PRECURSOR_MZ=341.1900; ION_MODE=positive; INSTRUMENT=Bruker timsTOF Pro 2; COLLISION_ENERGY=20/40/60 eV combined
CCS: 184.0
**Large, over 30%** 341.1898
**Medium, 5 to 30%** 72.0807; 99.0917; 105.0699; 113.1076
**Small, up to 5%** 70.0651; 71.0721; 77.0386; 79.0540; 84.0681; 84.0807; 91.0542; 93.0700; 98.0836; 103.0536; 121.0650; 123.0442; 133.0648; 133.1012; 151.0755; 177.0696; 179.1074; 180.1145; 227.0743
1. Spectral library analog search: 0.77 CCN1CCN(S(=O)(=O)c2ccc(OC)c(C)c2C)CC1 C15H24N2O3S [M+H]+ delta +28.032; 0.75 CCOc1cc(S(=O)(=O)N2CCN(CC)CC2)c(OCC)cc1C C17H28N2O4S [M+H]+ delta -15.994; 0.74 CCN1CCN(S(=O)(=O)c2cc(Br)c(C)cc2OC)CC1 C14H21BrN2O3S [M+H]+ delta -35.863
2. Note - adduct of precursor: [M+H]+
3. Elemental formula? C17H28N2O3S
4. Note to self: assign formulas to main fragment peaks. 121.0650 C8H9O+; 113.1076 C6H13N2+; 105.0699 C8H9+; 99.0917 C5H11N2+; 91.0542 C7H7+; 84.0807 C5H10N+; 72.0807 C4H10N+
5. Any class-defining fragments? 91.0542 = benzyl/tropylium; 77.0386 = phenyl
6. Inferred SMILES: CCN1CCN(S(=O)(=O)c2cc(C(C)C)c(C)cc2OC)CC1
